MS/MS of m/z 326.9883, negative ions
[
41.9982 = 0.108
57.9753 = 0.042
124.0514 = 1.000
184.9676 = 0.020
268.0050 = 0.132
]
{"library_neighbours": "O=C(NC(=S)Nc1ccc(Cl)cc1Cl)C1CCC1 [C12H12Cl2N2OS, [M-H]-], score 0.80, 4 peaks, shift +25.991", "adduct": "[M-H]-", "candidate_formulas": "C8H13N2O6PS2 (+1.0 ppm), C12H10Cl2N4OS (+1.0 ppm), C8H15Cl2FO6S (+1.6 ppm), C11H4N8OS2 (+1.9 ppm), C10H8F4N2O2S2 (-2.3 ppm); 53 CHNOPSFCl formulas within 5 ppm", "formula": "C12H10Cl2N4OS", "rdbe": "9", "smiles": "N(C(=S)NC(=O)c1ccnn1C)c1cc(Cl)cc(Cl)c1", "instrument": "Orbitrap ID-X", "collision_energy": "NCE 20%"}
